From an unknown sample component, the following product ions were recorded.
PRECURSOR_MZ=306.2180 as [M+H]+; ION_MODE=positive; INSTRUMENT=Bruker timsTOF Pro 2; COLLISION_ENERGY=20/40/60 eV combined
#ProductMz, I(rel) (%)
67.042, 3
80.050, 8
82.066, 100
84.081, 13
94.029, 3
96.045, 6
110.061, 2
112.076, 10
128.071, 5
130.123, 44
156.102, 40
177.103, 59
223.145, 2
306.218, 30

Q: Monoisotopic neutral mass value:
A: 305.2103
Q: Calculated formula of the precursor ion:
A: C17H28N3O2+
Q: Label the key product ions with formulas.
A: 177.103 C10H13N2O+, 130.123 C7H16NO+, 82.066 C5H8N+
Q: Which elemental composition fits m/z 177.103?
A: C10H13N2O+
Q: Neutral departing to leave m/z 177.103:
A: C7H15NO
Q: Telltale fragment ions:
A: 84.081 = tetrahydropyridinium (piperidine type)
Q: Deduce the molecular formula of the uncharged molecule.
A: C17H27N3O2
Q: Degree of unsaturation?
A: 6
Q: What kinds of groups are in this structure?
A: amide, secondary amine, piperidine, pyrrolidine
Q: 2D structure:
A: CCOCC1CCN(C(=O)c2cccn2C2CCNCC2)C1
Q: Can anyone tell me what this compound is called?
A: 4-{2-[3-(ethoxymethyl)pyrrolidine-1-carbonyl]-1H-pyrrol-1-yl}piperidine
